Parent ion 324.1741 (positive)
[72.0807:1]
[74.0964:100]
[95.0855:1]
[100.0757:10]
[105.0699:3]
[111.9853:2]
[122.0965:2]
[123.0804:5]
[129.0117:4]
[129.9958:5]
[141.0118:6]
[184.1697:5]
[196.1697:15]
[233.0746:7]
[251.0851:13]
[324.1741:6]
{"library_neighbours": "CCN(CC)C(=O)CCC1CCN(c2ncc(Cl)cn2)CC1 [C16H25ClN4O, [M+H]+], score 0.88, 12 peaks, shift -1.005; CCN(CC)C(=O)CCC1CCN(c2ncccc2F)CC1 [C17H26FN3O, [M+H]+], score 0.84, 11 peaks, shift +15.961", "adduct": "[M+H]+", "candidate_formulas": "C16H25N3O2S (+0.2 ppm), C14H19F2N7 (-0.5 ppm), C15H27ClFNO3 (+1.5 ppm), C11H20F3N7O (-4.1 ppm), C14H30NO3PS (-4.9 ppm); 13 CHNOPSFCl formulas within 5 ppm", "formula": "C16H25N3O2S", "fragments": "251.0851 C12H15N2O2S+, 233.0746 C12H13N2OS+, 196.1697 C12H22NO+, 100.0757 C5H10NO+, 74.0964 C4H12N+", "smiles": "CCN(CC)C(=O)CCC1CCN(C(=O)c2ccsn2)CC1", "instrument": "Orbitrap ID-X", "collision_energy": "30% (normalized)"}
